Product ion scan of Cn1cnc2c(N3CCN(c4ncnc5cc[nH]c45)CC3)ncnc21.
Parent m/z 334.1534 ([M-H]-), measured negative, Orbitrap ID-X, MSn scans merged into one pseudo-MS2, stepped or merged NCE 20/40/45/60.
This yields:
high (above 30% of base peak) at m/z 148.063 [C6H6N5-], 133.039 [C5H3N5-].
mid (5-30%) at m/z 334.152 [C16H16N9-], 159.067 [C8H7N4-], 185.083 [C10H9N4-], 132.032 [C5H2N5-], 91.030, 106.029, 121.052 [C5H5N4-], 65.014, 66.010, 92.025.
low (below 5%) at m/z 116.025 [C6H2N3-], 117.021 [C5HN4-], 106.041, 64.007.
